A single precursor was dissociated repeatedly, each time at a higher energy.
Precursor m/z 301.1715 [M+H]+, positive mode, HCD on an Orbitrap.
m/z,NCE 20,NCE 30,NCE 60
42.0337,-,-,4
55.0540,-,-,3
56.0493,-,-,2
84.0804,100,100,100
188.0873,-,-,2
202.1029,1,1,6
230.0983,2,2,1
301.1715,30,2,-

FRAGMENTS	84.0804 C5H10N+
FORMULA	C18H21FN2O
CLASS	Organoheterocyclic compounds > Pyrroles > Substituted pyrroles
SMILES	Cc1cc(C(=O)CN2CCCC2)c(C)n1-c1ccc(F)cc1
